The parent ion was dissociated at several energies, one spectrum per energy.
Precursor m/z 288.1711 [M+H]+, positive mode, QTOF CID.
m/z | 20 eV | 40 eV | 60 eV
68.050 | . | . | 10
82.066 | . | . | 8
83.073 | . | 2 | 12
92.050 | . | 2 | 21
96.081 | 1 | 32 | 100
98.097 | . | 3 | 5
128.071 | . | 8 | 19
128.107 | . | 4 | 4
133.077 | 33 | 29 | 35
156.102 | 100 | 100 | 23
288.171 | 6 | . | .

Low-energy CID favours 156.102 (C8H14NO2+), whereas high-energy CID favours 96.081 (C6H10N+).
Main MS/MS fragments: 156.102 C8H14NO2+; 133.077 C8H9N2+; 128.071 C6H10NO2+; 96.081 C6H10N+; 92.050 C6H6N+; 83.073 C5H9N+; 68.050 C4H6N+
Anyone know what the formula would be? C16H21N3O2
Best-matching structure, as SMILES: COC(=O)CN1CCCCC1c1nc2ccccc2n1C
